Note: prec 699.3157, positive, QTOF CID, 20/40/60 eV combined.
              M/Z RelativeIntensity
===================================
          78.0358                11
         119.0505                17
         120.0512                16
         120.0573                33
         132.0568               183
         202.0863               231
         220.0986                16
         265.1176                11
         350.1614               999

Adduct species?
[2M+H]+
Neutral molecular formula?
C19H19N5O2
Precursor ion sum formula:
C38H39N10O4+
Major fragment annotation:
350.1614 C19H20N5O2+, 202.0863 C12H12NO2+, 132.0568 C7H6N3+, 120.0573 C6H6N3+
Any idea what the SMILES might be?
O=C(NCc1nnc2ccccn12)c1cccc(CN2CCCC2=O)c1
